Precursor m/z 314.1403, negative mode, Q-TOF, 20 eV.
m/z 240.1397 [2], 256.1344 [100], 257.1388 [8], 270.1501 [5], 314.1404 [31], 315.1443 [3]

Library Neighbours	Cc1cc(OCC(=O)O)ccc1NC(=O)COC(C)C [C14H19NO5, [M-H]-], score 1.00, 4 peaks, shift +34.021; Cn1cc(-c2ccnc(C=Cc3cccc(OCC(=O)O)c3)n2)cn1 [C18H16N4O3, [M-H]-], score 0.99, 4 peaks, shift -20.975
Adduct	[M-H]-
Candidate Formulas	C11H27ClN3O3P (-0.9 ppm), C18H21NO4 (+1.6 ppm), C11H18FN7O3 (+6.5 ppm), C15H25NO4S (-9.1 ppm); 35 CHNOPSFCl formulas within 10 ppm
Formula	C18H21NO4
Smiles	Cc1cc(OCC(=O)O)ccc1NC(=O)C1CC2C=CC1CC2
